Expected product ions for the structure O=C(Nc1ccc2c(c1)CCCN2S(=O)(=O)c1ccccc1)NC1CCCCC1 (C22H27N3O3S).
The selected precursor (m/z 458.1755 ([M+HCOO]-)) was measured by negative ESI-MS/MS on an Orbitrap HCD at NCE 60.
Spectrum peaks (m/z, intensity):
productMz 44.998; h 61
productMz 63.962; h 12; ann O2S-
productMz 93.034; h 4; ann C6H5O-
productMz 141.001; h 100
